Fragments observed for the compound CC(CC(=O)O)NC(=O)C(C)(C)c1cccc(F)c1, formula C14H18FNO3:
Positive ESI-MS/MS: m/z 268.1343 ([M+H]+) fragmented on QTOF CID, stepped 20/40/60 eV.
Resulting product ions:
83.029 (5), 104.071 (3, C4H10NO2+), 109.045 (80, C7H6F+), 137.077 (100, C9H10F+), 182.098 (3, C10H13FNO+), 208.114 (15, C12H15FNO+), 250.125 (9, C14H17FNO2+), 268.135 (3, C14H19FNO3+)
CCS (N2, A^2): 158.9
